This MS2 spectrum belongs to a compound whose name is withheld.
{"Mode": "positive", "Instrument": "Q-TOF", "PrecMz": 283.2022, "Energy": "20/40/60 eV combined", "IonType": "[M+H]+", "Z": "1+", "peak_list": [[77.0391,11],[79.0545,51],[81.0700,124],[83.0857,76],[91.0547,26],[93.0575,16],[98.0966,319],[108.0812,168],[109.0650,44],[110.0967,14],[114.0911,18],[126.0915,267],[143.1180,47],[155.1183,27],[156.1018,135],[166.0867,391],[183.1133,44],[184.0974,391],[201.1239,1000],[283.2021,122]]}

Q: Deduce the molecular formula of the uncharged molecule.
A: C15H26N2O3
Q: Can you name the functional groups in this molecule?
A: amide; piperidine
Q: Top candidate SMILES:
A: CC1CCC(C(N)=O)CN1C(=O)COC1CCCCC1
